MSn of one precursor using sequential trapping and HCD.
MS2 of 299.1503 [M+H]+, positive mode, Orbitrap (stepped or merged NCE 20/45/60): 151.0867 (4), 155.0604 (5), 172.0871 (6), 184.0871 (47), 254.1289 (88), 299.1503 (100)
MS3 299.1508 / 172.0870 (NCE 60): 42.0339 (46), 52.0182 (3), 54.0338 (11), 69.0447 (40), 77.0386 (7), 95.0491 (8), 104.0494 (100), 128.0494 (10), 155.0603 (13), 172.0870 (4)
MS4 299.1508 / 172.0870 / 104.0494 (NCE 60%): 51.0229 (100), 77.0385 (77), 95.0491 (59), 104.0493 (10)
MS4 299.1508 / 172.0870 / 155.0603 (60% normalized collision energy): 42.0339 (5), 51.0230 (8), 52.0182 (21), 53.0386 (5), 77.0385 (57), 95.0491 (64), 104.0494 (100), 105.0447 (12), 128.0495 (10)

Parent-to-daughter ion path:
C16H19N4O2+, minus C6H9NO2 gives C10H10N3+, minus H3N gives C10H7N2+
formula	C16H18N4O2
smiles	NC(=O)C1(O)CCN(c2ccnc(-c3ccccc3)n2)CC1
